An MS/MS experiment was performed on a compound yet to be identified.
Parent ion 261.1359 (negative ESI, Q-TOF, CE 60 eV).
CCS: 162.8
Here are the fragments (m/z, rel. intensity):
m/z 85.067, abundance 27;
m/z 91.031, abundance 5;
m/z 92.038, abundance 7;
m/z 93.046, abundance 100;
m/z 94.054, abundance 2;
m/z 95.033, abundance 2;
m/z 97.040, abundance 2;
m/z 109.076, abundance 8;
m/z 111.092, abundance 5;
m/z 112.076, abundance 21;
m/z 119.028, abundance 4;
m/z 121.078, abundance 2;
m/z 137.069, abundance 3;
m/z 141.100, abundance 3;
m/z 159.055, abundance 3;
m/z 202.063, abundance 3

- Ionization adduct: [M-H]-
- Formula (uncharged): C13H18N4O2
- Putative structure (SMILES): CC(C)C1C(=O)NCCN1C(=O)Nc1ccncc1
